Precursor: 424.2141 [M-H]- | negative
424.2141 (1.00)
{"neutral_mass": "425.2216", "formula": "C26H27N5O", "instrument": "Orbitrap ID-X", "collision_energy": "NCE 20"}
